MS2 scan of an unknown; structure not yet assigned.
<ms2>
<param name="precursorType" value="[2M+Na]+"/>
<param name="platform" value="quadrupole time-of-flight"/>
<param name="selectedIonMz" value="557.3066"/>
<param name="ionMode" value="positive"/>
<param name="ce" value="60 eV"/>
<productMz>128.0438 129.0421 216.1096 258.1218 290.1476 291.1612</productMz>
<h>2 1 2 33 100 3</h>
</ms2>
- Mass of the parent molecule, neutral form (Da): 267.1583
- What's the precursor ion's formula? C26H42N6NaO6+
- Write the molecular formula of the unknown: C13H21N3O3
- how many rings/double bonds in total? 5
- SMILES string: COC1(CNC(=O)c2noc(C)n2)CCCCCC1
- Title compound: N-[(1-methoxycycloheptyl)methyl]-5-methyl-1,2,4-oxadiazole-3-carboxamide
